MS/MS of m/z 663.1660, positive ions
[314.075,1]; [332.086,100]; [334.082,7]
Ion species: [2M+H]+
Elemental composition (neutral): C15H16ClF2NO3
Structure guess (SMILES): c1(Cl)cc(F)c(F)cc1C(=O)N1CCCC(CC(=O)O)CC1
Identify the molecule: 2-[1-(2-chloro-4,5-difluorobenzoyl)azepan-4-yl]acetic acid
MS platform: Bruker timsTOF Pro 2
Energy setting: 20 eV
Collision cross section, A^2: 229.3
